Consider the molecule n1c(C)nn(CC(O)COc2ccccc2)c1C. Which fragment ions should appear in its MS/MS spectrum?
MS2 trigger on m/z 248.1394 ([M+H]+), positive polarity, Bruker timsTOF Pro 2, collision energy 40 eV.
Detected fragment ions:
mz,intensity,formula
77.0393,17,C6H5+
79.0550,6,C6H7+
95.0498,3,C6H7O+
98.0718,100,C4H8N3+
105.0704,9,C8H9+
107.0497,4,C7H7O+
110.0718,21,C5H8N3+
138.1031,7,C7H12N3+
Ion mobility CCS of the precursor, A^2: 159.5
